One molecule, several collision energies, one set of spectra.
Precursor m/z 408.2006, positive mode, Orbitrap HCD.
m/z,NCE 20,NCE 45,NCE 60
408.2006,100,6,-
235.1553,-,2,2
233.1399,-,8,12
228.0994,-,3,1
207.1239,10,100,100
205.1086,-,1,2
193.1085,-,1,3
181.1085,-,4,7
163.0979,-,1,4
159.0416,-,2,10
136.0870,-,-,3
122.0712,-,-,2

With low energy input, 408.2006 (C20H25F3N5O+) is the prominent product ion; with high energy input, 207.1239 (C10H15N4O+) is.
ADDUCT	[M+H]+
FRAGMENTS	233.1399 C12H17N4O+; 207.1239 C10H15N4O+
FORMULA	C20H24F3N5O
SMILES	FC(F)(F)c1cccc(CN2CCN(c3nccc(N4CCOCC4)n3)CC2)c1
